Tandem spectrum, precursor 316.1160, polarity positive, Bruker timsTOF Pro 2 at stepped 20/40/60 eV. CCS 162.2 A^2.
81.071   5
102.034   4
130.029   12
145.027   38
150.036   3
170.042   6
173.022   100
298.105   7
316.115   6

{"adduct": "[M+H]+", "neutral_mass": "315.1082", "candidate_formulas": "C15H16F3NO3 (+1.6 ppm), C18H18FNOS (-1.9 ppm), C11H18N5O4P (-2.9 ppm); 49 CHNOPSFCl formulas within 10 ppm", "formula": "C15H16F3NO3", "smiles": "O=C(NC1CCC(C(=O)O)CC1)c1ccccc1C(F)(F)F"}
